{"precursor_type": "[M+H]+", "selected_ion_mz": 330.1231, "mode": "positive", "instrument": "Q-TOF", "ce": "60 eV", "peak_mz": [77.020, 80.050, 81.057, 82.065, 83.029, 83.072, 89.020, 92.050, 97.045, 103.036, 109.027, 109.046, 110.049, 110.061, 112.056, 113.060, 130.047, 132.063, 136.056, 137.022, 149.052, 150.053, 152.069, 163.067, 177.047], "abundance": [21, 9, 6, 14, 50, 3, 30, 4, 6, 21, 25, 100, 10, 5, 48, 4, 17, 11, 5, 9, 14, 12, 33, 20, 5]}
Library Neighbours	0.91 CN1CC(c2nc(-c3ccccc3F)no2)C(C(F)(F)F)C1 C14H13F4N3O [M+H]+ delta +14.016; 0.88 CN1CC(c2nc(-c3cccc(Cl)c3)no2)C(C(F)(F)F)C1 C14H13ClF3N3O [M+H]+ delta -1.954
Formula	C15H15F4N3O
Fragments	152.069 C6H9F3N+; 150.053 C6H7F3N+; 132.063 C6H8F2N+; 109.027 C4H4F3+; 103.036 C5H5F2+; 89.020 C4H3F2+; 82.065 C5H8N+; 77.020 C3H3F2+
Smiles	Cc1ccc(-c2noc(C3CN(C)CC3C(F)(F)F)n2)cc1F
Name	3-(3-fluoro-4-methylphenyl)-5-[1-methyl-4-(trifluoromethyl)pyrrolidin-3-yl]-1,2,4-oxadiazole
